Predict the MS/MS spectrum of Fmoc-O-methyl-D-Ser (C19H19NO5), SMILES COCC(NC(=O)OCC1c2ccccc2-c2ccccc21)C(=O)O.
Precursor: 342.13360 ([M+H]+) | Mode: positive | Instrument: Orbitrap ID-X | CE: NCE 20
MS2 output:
above 30% of base peak: 74.05961; 120.06512; 179.08540. 5-30%: 88.03887.
